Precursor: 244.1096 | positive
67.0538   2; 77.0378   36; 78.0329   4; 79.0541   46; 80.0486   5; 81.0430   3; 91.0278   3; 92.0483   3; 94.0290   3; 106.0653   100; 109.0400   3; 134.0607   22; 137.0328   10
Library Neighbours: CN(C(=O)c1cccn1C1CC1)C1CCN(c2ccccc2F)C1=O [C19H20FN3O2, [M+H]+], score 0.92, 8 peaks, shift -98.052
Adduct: [M+H]+
Formula: C13H13N3O2
Smiles: O=C(NC1CCCc2occc21)c1cnccn1
Instrument: Bruker timsTOF Pro 2
Collision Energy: 40 eV
Ccs: 172.6
